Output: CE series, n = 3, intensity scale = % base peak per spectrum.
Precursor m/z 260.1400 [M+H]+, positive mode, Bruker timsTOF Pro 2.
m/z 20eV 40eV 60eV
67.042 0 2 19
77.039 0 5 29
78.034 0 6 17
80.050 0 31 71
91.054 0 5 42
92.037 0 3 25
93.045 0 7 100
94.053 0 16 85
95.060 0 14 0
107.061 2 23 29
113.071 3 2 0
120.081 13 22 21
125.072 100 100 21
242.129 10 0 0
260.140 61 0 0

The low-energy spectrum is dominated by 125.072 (C6H9N2O+), the high-energy spectrum by 93.045 (C5H5N2+).
formula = C14H17N3O2
smiles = Cc1cccc(NC(=O)Cn2cc(CCO)cn2)c1
